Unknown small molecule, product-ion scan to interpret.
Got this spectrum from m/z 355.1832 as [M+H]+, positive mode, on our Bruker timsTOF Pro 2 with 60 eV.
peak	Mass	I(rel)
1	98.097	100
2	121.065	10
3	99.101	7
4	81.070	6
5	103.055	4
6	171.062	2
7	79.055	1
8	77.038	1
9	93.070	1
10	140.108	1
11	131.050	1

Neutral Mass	354.1755
Precursor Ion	C18H25F2N2O3+
Formula	C18H24F2N2O3
Groups	amide, benzene ring
Smiles	CC(=O)NC1(C(=O)NCCc2ccc(OC(F)F)cc2)CCCCC1
